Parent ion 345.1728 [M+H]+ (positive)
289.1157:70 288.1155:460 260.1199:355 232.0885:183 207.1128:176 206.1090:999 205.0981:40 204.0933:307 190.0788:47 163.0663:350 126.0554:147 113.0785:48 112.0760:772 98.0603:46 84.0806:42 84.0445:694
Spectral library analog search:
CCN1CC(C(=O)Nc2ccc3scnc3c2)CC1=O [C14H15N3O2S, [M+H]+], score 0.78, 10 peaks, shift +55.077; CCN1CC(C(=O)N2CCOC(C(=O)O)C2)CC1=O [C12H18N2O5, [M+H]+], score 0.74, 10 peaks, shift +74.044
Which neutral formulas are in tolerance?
C18H21FN4O2 (+1.9 ppm), C18H30ClO2P (-4.9 ppm), C13H30ClN2O4P (+6.8 ppm), C13H24N6O3S (+7.2 ppm), C14H17FN10 (+9.7 ppm); 56 CHNOPSFCl formulas within 10 ppm
Provide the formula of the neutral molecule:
C18H21FN4O2
Groups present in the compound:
amide; lactam; aniline nitrogen; nitrile; benzene ring; piperazine; aryl fluoride
Top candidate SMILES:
CCN1CC(C(=O)N2CCN(c3ccc(C#N)cc3F)CC2)CC1=O
Instrument:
Bruker timsTOF Pro 2
Which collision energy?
40 eV
CCS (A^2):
183.7
